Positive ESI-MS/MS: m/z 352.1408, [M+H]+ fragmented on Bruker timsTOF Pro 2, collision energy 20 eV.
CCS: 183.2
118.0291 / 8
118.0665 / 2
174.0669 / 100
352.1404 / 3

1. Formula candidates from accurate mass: C18H17N5O3 (+1.1 ppm), C13H26ClF3NO2P (-1.9 ppm), C12H22ClN5O5 (+7.3 ppm), C16H16F3N5O (+8.1 ppm), C10H18FN7O6 (+9.3 ppm); 66 CHNOPSFCl formulas within 10 ppm
2. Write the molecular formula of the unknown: C18H17N5O3
3. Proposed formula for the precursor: C18H18N5O3+
4. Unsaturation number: 13
5. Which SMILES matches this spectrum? CCn1nnc2cc(C(=O)N3CC(C(N)=O)Oc4ccccc43)ccc21
